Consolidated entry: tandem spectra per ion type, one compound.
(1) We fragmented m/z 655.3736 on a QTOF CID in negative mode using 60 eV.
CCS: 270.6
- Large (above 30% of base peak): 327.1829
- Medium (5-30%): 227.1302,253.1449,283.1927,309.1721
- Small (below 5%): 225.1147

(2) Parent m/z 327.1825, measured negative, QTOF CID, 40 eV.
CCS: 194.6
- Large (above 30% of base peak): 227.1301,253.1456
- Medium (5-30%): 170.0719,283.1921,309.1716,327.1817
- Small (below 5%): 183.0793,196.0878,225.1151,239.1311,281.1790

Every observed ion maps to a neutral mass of 328.1904 from 655.3736 as [2M-H]-; 328.1898 from 327.1825 as [M-H]-.
{"formula": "C18H24N4O2", "fragments": "from the [M-H]- precursor, 309.1716 C18H21N4O-, 283.1921 C17H23N4-, 253.1456 C15H17N4-, 227.1301 C13H15N4-, 170.0719 C10H8N3-", "smiles": "O=C(O)CCCCN1CCC(c2nc(-c3ccccc3)n[nH]2)CC1"}
